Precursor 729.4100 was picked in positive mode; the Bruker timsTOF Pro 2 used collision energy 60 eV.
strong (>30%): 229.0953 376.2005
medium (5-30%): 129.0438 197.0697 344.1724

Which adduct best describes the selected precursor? [2M+Na]+
Predicted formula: C21H27N3O2
Identify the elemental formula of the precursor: C42H54N6NaO4+
Structure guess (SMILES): COC(C)CC(=O)Nc1ncccc1CN1CCc2ccccc2CC1
